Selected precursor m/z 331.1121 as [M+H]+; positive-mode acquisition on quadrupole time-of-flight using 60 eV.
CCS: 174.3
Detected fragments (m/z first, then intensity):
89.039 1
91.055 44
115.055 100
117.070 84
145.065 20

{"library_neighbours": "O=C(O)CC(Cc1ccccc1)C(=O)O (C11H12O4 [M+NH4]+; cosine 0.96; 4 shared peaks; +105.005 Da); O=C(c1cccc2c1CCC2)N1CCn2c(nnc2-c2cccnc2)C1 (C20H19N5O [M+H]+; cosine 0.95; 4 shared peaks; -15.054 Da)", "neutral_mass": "330.1038", "formula": "C17H18N2O3S", "fragments": "145.065 C10H9O+; 117.070 C9H9+; 115.055 C9H7+; 91.055 C7H7+", "diagnostic_ions": "91.055 = benzyl/tropylium", "smiles": "CS(=O)(=O)Nc1ccccc1NC(=O)c1cccc2c1CCC2", "name": "N-(2-methanesulfonamidophenyl)-2,3-dihydro-1H-indene-4-carboxamide"}
